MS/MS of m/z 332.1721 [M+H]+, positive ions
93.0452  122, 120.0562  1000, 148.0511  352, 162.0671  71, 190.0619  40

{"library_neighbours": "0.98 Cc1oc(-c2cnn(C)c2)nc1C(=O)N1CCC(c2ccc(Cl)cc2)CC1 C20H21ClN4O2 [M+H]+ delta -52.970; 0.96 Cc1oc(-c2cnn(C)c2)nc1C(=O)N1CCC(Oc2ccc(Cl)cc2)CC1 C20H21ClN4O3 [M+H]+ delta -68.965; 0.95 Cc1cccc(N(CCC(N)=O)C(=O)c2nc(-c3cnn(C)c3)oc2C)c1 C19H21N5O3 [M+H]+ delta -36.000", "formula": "C16H21N5O3", "fragments": "190.0619 C9H8N3O2+; 162.0671 C8H8N3O+; 148.0511 C7H6N3O+; 120.0562 C6H6N3+; 93.0452 C5H5N2+", "groups": "amide; piperidine; pyrazole", "smiles": "Cc1oc(-c2cnn(C)c2)nc1C(=O)N1CC(C(N)=O)CCC1C", "instrument": "Bruker timsTOF Pro 2", "collision_energy": "60 eV", "ccs": "178.0"}
